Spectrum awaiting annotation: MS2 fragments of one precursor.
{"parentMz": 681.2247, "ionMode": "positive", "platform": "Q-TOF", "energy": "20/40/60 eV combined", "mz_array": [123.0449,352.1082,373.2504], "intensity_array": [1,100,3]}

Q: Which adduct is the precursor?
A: [2M+Na]+
Q: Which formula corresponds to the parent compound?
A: C17H16FN3O3
Q: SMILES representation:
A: Cc1cc(C(=O)NC(c2noc(C)n2)c2ccccc2F)c(C)o1
